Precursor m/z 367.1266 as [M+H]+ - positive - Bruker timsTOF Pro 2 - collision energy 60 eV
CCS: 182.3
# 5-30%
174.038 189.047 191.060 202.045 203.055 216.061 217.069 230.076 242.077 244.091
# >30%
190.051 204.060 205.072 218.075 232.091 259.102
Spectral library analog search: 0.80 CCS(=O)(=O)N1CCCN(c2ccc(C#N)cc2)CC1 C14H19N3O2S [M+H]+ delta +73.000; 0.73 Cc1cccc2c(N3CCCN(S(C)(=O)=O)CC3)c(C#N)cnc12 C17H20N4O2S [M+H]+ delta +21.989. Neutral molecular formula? C16H22N4O2S2. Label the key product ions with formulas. 232.091 C12H14N3S+; 218.075 C11H12N3S+; 204.060 C10H10N3S+. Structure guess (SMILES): CS(=O)(=O)NC1CCN(c2ncnc3sc4c(c23)CCCC4)CC1. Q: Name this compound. N-(1-{8-thia-4,6-diazatricyclo[7.4.0.0,2,7]trideca-1(9),2,4,6-tetraen-3-yl}piperidin-4-yl)methanesulfonamide.
